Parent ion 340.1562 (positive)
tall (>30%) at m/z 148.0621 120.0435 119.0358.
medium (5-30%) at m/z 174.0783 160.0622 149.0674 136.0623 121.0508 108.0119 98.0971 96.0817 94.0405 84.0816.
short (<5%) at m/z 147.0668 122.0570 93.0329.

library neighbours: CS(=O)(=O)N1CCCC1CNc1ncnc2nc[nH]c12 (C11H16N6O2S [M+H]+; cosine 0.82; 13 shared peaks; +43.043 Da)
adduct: [M+H]+
neutral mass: 339.1477
formula: C13H21N7O2S
smiles: CN(C)S(=O)(=O)N1CCCCC1CNc1ncnc2nc[nH]c12
instrument: Bruker timsTOF Pro 2
collision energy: 60 eV
